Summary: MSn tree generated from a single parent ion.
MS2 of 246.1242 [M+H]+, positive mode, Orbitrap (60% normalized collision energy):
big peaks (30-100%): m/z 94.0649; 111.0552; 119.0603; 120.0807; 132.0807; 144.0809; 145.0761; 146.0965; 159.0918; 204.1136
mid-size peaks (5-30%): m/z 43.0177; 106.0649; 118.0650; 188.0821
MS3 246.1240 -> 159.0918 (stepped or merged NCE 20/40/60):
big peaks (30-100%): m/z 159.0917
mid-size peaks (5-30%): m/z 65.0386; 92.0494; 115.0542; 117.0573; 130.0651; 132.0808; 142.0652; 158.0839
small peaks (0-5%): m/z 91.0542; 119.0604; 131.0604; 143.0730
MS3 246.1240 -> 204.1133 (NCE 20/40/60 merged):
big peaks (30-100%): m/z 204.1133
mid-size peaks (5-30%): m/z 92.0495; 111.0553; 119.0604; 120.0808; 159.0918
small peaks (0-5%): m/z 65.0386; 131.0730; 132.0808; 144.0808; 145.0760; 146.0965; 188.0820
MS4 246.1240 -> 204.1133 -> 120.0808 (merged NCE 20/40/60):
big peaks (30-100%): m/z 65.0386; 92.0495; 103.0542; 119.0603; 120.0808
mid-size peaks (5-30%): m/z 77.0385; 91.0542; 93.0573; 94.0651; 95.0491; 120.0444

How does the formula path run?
C13H16N3O2+ -(C3H5NO2)-> C10H11N2+
C13H16N3O2+ -(C2H2O)-> C11H14N3O+
1. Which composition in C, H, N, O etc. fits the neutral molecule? C13H15N3O2
2. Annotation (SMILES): CC(=O)Nc1ccc(C2=NNC(=O)CC2C)cc1
